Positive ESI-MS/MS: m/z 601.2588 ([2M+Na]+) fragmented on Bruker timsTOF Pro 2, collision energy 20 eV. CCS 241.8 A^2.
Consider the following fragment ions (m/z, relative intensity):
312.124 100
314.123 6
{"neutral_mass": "289.1348", "formula": "C13H23NO4S"}
